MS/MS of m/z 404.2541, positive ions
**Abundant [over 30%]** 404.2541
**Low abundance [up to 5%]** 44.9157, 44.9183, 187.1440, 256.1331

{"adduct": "[M+H]+", "candidate_formulas": "C12H31F2N9O4 (+0.3 ppm), C22H33N3O4 (-0.7 ppm), C15H30FN9O3 (+3.1 ppm), C19H34FN3O5 (-3.5 ppm); 23 CHNOPSFCl formulas within 5 ppm", "formula": "C22H33N3O4", "smiles": "CCn1c(C)c(C(C)=O)c2cc(OCC(O)CN3CCN(CCO)CC3)ccc21", "instrument": "Orbitrap ID-X", "collision_energy": "20% (normalized)"}
